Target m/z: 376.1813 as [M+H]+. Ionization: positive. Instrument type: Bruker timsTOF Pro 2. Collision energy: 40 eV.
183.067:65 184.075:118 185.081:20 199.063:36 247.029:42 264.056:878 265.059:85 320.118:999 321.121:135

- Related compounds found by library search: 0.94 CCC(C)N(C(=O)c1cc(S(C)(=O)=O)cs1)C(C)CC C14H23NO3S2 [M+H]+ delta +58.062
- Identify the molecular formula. C18H25N5O2S
- SMILES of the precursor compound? CCCCn1c(-c2cnn(C(C)(C)C)c2)nc2cc(S(N)(=O)=O)ccc21
- Common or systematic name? 1-butyl-2-(1-tert-butyl-1H-pyrazol-4-yl)-1H-1,3-benzodiazole-5-sulfonamide
